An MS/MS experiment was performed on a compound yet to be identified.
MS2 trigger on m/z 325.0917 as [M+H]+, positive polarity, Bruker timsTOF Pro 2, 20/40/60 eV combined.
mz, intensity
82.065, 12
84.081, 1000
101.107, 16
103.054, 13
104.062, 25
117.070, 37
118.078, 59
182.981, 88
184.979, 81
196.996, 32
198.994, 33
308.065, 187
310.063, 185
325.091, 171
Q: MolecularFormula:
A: C15H21BrN2O
Q: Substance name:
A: 1-(3-aminopiperidin-1-yl)-3-(4-bromo-3-methylphenyl)propan-1-one
Q: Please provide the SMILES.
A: Cc1cc(CCC(=O)N2CCCC(N)C2)ccc1Br
